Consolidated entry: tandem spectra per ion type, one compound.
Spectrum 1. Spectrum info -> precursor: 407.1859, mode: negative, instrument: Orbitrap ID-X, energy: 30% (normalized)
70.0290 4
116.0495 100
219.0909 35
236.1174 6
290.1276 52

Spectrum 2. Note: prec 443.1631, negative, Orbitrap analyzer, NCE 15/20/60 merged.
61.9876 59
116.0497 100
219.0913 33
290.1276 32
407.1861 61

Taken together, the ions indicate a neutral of 408.1932 from 407.1859 as [M-H]-; 408.1937 from 443.1631 as [M+Cl]-.
Composition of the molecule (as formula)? C26H24N4O
Annotate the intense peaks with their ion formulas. from the [M-H]- precursor, 290.1276 C18H16N3O-; 236.1174 C15H14N3-; 219.0909 C15H11N2-; 116.0495 C8H6N-; 70.0290 C3H4NO-
Translate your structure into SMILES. O=C(CCn1ccc2ccccc21)NC(Cc1ccccc1)c1nc2ccccc2[nH]1
